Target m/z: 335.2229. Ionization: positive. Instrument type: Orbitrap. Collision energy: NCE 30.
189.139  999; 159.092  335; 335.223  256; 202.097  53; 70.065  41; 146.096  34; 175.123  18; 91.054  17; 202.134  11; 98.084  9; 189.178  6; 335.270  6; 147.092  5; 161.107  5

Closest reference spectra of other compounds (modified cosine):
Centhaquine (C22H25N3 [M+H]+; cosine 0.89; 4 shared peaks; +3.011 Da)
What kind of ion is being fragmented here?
[M+H]+
If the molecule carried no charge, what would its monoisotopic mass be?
334.2157
Which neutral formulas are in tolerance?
C17H31FO5 (+0.2 ppm), C21H26N4 (-0.4 ppm), C11H24F2N10 (+0.8 ppm), C20H30O4 (+3.6 ppm); 10 CHNOPSFCl formulas within 5 ppm
Elemental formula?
C21H26N4
Proposed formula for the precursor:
C21H27N4+
Rings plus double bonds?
11
What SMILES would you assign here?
c1ccc(CN2CCN(Cc3nc4ccccc4n3CC)CC2)cc1
